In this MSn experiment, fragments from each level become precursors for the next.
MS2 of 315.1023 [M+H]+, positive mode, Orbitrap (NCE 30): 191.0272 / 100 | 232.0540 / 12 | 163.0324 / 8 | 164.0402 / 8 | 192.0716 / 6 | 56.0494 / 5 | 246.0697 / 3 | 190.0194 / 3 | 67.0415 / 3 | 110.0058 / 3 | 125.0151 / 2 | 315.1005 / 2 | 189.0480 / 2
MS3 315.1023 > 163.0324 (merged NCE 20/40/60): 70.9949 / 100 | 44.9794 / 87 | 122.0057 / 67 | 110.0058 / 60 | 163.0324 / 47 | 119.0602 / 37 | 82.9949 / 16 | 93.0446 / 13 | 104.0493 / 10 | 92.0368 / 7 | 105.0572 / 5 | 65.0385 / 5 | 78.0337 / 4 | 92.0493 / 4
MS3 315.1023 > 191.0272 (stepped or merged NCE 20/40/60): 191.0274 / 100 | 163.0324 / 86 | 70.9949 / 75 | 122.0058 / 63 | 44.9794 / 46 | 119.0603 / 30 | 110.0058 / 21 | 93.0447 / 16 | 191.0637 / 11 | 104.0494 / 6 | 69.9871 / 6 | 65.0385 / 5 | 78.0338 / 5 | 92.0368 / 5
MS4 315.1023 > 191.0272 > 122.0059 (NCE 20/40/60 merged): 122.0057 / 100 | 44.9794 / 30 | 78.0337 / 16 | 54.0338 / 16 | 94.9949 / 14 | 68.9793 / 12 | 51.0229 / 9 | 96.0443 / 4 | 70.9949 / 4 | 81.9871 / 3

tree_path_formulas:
C14H15N6OS+ -(C6H8N4O)-> C8H7N2S+
C14H15N6OS+ -(C5H8N4)-> C9H7N2OS+
What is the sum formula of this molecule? C14H14N6OS
Predicted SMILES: Cc1nc(-n2cccc2)sc1C(=O)N1CC(n2ccnn2)C1
